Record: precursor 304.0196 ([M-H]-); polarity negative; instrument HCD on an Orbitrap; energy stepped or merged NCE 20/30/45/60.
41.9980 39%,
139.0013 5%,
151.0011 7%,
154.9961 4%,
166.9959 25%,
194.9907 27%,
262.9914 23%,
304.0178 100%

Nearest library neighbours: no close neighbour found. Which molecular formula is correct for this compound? C13H8FN3O3S. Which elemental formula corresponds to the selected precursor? C13H7FN3O3S-. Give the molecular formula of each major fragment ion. 41.9980 CNO-. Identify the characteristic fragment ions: 41.9980 = cyanate. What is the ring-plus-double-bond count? 11. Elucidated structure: Cc1nnc2sc(=C(O)c3ccc(F)cc3)c(=O)n2c1=O.
